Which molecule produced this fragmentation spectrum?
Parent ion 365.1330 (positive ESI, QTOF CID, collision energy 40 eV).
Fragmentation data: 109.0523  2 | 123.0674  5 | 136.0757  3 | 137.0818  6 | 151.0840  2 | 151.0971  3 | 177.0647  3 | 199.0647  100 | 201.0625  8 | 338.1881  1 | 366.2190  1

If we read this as [M+Na]+, the neutral should be 365.1330 - 22.9892 = 342.1438 Da.
Within 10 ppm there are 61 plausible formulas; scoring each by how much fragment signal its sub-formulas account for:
C16H26N2O2S2 +0.6 ppm, 98%
C16H18N6O3 -0.8 ppm, 98%
C11H19ClN10O +1.7 ppm, 98%
Candidates C16H26N2O2S2 and C16H18N6O3 share identical fragment coverage; final call C16H26N2O2S2 (+0.6 ppm, RDBE 5).
Candidate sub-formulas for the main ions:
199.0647 C7H14NNaO2S+, loss of C9H12NS
151.0971 C7H14NNaO+, loss of C9H12NOS2
137.0818 C6H12NNaO+, loss of C10H14NOS2
Annotation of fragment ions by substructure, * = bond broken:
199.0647 *S(=O)CC(=O)NC(C)(C)CC
151.0971 *CC(=O)NC(C)(C)CC
137.0818 *C(=O)NC(C)(C)CC
It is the C16H26N2O2S2 compound drawn as CCC(C)(C)NC(=O)CS(=O)Cc1csc(C2CCCC2)n1.
